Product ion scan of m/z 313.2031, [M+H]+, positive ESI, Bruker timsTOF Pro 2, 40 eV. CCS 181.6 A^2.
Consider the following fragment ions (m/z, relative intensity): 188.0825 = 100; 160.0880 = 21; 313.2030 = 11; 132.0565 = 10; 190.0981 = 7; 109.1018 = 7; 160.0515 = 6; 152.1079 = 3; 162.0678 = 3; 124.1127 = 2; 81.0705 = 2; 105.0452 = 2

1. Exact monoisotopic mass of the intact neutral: 312.1950
2. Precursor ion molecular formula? C18H25N4O+
3. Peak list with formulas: 190.0981 C10H12N3O+; 188.0825 C10H10N3O+; 160.0880 C9H10N3+; 132.0565 C7H6N3+; 109.1018 C8H13+
4. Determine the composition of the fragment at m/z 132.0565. C7H6N3+
5. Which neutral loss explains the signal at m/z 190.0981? C8H13N
6. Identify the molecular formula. C18H24N4O
7. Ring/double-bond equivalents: 9
8. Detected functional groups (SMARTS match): amide; pyridine; pyrrolidine; pyrazole
9. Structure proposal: CCn1ncc2cc(C(=O)N3CCC4(CCCC4)C3)c(C)nc21
10. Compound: 2-{1-ethyl-6-methyl-1H-pyrazolo[3,4-b]pyridine-5-carbonyl}-2-azaspiro[4.4]nonane
